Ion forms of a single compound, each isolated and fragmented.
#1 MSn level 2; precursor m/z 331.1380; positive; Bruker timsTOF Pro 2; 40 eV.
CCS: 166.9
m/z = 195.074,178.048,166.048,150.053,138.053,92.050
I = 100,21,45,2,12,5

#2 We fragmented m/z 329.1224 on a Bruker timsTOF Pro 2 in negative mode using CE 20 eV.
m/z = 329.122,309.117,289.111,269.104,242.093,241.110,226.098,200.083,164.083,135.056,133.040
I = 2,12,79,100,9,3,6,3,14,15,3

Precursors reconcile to 330.1307 from 331.1380 as [M+H]+; 330.1297 from 329.1224 as [M-H]-.
FORMULA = C14H17F3N4O2
FRAGMENTS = from the [M-H]- precursor, 309.117 C14H15F2N4O2-, 289.111 C14H14FN4O2-, 269.104 C14H13N4O2-, 164.083 C8H10N3O-, 135.056 C7H7N2O-
NAME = (3S,4S)-1-({[(pyridin-3-yl)methyl]carbamoyl}methyl)-4-(trifluoromethyl)pyrrolidine-3-carboxamide
SMILES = NC(=O)C1CN(CC(=O)NCc2cccnc2)CC1C(F)(F)F
